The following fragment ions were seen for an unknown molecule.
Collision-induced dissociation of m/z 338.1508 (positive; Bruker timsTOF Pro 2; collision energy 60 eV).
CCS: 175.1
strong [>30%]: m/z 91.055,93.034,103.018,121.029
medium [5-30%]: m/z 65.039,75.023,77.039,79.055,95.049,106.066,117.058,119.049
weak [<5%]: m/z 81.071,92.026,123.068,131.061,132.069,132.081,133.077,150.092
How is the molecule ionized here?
[M+H]+
Propose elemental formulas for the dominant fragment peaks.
121.029 C7H5O2+, 106.066 C7H8N+, 103.018 C7H3O+, 93.034 C6H5O+, 91.055 C7H7+, 77.039 C6H5+, 75.023 C6H3+, 65.039 C5H5+
Peak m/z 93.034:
C6H5O+
Proposed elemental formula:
C19H19N3O3
Structure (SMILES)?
c1ccc(Cc2noc(C(C)Oc3ccc(C(=O)NC)cc3)n2)cc1
